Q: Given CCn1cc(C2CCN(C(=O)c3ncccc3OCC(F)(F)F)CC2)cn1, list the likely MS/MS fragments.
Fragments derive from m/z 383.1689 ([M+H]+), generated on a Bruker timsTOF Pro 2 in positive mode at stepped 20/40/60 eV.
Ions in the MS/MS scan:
+++ [>30%]: 176.033 [C7H5F3NO+]; 383.170 [C18H22F3N4O2+]
++ [5-30%]: 84.025; 96.025; 156.026; 204.027 [C8H5F3NO2+]
+ [<5%]: 78.035; 112.020; 128.031 [C6H4F2N+]; 287.101 [C13H14F3N2O2+]
CCS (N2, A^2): 180.7
